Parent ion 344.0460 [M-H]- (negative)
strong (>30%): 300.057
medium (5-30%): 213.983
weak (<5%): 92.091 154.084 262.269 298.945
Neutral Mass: 345.0535
Formula: C15H17Cl2NO4
Fragments: 300.057 C14H16Cl2NO2-, 213.983 C9H6Cl2NO-
Neutral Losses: CO2 (carbon dioxide) to 300.057
Groups: carboxylic acid, amide, benzene ring, aryl chloride
Smiles: CC(NC(=O)C1CCCOC1)(C(=O)O)c1ccc(Cl)c(Cl)c1
Name: 2-(3,4-dichlorophenyl)-2-[(oxan-3-yl)formamido]propanoic acid
Instrument: Bruker timsTOF Pro 2
Collision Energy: 20/40/60 eV combined
Ccs: 260.4
